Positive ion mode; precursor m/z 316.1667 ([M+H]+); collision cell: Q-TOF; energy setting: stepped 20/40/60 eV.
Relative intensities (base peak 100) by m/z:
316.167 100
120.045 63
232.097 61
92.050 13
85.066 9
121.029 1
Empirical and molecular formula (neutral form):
C17H21N3O3
Enter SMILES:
CC(C)c1noc(-c2ccc(NC(=O)C3CCCCO3)cc2)n1
